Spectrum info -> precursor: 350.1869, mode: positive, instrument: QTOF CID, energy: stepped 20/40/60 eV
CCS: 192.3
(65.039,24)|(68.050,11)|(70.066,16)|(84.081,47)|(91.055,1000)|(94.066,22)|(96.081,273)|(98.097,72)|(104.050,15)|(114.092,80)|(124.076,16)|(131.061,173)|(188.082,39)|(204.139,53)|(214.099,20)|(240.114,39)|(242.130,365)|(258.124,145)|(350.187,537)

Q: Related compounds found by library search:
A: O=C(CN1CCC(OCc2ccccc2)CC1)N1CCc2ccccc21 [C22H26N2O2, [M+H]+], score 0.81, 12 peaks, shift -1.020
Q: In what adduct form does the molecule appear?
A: [M+H]+
Q: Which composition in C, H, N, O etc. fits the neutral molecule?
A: C21H23N3O2
Q: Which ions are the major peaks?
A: 258.124 C14H16N3O2+; 242.130 C14H16N3O+; 204.139 C13H18NO+; 131.061 C8H7N2+; 114.092 C6H12NO+; 98.097 C6H12N+; 96.081 C6H10N+; 91.055 C7H7+
Q: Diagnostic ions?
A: 91.055 = benzyl/tropylium, 84.081 = tetrahydropyridinium (piperidine type)
Q: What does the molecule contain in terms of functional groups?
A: amide; tertiary amine; nitrile; benzene ring; piperidine
Q: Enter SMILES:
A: c1ccc(C#N)c(NC(=O)CN2CCC(OCc3ccccc3)CC2)c1
Q: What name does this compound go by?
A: 2-[4-(benzyloxy)piperidin-1-yl]-N-(2-cyanophenyl)acetamide
